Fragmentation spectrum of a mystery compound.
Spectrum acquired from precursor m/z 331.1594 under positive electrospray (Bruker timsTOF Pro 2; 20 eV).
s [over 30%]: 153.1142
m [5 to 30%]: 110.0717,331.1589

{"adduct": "[M+H]+", "formula": "C17H22N4OS", "smiles": "CCC(Sc1ccccc1)C(=O)N(C)Cc1nnc2n1CCC2"}
